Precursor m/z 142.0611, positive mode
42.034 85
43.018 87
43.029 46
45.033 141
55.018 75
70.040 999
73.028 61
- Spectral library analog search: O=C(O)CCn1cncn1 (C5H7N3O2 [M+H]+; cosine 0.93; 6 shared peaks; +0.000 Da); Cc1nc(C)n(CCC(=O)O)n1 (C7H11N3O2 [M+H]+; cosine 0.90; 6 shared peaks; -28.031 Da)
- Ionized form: [M+H]+
- Monoisotopic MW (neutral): 141.0538
- Possible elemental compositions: C5H7N3O2 (0.0 ppm)
- Formula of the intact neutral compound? C5H7N3O2
- Tentative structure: O=C(O)CCn1ccnn1
- Which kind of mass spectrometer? Orbitrap ID-X
- Which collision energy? NCE 60
